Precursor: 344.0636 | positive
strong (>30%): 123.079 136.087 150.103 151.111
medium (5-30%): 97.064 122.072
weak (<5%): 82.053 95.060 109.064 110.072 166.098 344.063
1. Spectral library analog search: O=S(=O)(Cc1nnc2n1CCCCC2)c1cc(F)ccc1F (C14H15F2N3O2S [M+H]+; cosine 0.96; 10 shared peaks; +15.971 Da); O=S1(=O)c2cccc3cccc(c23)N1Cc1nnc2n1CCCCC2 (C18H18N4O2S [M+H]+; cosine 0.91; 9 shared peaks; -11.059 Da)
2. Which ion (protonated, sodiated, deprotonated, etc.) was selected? [M+H]+
3. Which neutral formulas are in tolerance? C14H15ClFN3O2S (+1.7 ppm), C13H17Cl2F2NO3 (+2.8 ppm), C10H5F4N9O (+2.9 ppm), C13H4F3N9 (+6.3 ppm), C12H14F4NO4P (-9.7 ppm); 102 CHNOPSFCl formulas within 10 ppm
4. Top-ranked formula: C14H15ClFN3O2S
5. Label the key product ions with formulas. 150.103 C8H12N3+, 136.087 C7H10N3+, 122.072 C6H8N3+
6. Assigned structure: O=S(=O)(Cc1nnc2n1CCCCC2)c1ccc(F)c(Cl)c1
7. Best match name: 3-[(3-chloro-4-fluorobenzenesulfonyl)methyl]-5H,6H,7H,8H,9H-[1,2,4]triazolo[4,3-a]azepine
8. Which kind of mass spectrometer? Bruker timsTOF Pro 2
9. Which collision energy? 40 eV
10. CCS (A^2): 175.6
